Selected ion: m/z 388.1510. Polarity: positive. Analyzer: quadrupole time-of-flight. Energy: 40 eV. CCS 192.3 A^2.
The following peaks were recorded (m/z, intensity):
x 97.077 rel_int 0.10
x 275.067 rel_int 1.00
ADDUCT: [M+H]+
NEUTRAL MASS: 387.1428
CANDIDATE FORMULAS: C17H23F2N3O3S (+2.3 ppm), C15H25F3NO5P (+3.8 ppm), C17H20F3N3O4 (+8.1 ppm), C16H22F5NO4 (-8.2 ppm); 107 CHNOPSFCl formulas within 10 ppm
FORMULA: C17H23F2N3O3S
PRECURSOR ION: C17H24F2N3O3S+
FRAGMENTS: 275.067 C11H13F2N2O2S+, 97.077 C5H9N2+
SMILES: C1CCCCN1C(=O)CN1CCN(S(=O)(=O)c2ccc(F)cc2F)CC1
